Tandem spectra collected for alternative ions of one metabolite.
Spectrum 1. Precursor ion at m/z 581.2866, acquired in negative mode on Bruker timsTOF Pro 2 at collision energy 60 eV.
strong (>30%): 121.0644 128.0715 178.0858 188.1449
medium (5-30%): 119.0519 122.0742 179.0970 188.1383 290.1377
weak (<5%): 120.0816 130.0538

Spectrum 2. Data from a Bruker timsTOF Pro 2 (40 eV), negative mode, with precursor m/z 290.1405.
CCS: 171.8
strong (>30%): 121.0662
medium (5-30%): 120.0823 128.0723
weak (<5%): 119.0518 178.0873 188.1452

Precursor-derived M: 291.1469 from 581.2866 as [2M-H]-; 291.1478 from 290.1405 as [M-H]-.
Q: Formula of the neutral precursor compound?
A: C16H21NO4
Q: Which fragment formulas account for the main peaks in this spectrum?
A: from the [2M-H]- precursor, 188.1449 C13H18N-, 179.0970 C10H13NO2-, 128.0715 C6H10NO2-, 122.0742 C8H10O-, 121.0644 C8H9O-
Q: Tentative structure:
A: Cc1ccc(OCC(=O)N2CCCC(C(=O)O)C2)cc1C
